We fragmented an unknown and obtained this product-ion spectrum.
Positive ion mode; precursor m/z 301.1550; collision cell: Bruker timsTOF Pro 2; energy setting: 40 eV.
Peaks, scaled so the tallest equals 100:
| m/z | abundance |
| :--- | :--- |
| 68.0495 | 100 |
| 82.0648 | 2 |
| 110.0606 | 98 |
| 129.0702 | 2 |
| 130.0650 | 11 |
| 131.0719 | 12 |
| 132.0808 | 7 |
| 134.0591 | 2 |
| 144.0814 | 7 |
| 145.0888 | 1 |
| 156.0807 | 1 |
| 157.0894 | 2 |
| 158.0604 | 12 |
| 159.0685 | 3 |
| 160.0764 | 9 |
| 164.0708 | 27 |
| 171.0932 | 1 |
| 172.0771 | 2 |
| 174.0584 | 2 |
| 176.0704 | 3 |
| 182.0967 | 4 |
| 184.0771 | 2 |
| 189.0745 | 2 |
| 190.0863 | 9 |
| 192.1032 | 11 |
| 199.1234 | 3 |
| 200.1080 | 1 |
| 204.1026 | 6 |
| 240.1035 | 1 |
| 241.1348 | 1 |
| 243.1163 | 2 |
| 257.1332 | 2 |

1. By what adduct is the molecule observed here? [M+H]+
2. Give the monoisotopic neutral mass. 300.1474
3. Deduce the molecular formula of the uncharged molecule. C17H20N2O3
4. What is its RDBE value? 9
5. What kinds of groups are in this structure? ester; methoxy; aniline nitrogen; benzene ring
6. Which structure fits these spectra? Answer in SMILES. COC(=O)c1cccc2c1CCCN2Cc1c(C)noc1C
7. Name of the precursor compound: methyl 1-[(3,5-dimethyl-1,2-oxazol-4-yl)methyl]-1,2,3,4-tetrahydroquinoline-5-carboxylate
